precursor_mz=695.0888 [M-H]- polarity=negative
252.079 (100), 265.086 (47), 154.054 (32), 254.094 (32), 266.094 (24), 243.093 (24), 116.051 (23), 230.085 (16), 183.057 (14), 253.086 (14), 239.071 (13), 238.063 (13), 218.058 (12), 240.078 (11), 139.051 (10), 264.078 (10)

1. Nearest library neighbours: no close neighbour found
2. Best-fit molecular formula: C30H28N6O6S4
3. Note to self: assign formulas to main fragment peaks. 266.094 C15H12N3O2-, 254.094 C14H12N3O2-, 243.093 C17H11N2-
4. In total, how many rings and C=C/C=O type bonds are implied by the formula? 20
5. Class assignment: Indoles and derivatives
6. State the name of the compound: Chaetocin
7. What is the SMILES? CN1C(=O)C23CC4(C56CC78SSC(CO)(C(=O)N7C5Nc5ccccc56)N(C)C8=O)c5ccccc5NC4N2C(=O)C1(CO)SS3
8. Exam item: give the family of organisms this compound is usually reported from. Chaetomiaceae
9. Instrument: Orbitrap ID-X
10. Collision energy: NCE 60%
